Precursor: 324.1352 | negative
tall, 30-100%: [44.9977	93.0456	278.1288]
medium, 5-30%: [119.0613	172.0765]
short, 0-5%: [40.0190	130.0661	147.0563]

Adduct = [M+HCOO]-
Formula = C17H17N3O
Precursor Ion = C18H18N3O3-
Fragments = 278.1288 C17H16N3O-, 119.0613 C7H7N2-, 93.0456 C5H5N2-
Smiles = Cn1cc(C(=O)C2CCc3nc[nH]c3C2)c2ccccc21
Name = Ramosetron
Instrument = Orbitrap ID-X, MSn scans merged into one pseudo-MS2
Collision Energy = stepped or merged NCE 15/20/40/60
